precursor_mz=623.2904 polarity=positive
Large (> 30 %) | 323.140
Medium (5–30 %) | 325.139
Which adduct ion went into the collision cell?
[2M+Na]+
Top-ranked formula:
C14H24N2O3S
Which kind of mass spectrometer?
Bruker timsTOF Pro 2
Which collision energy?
40 eV
CCS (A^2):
236.4
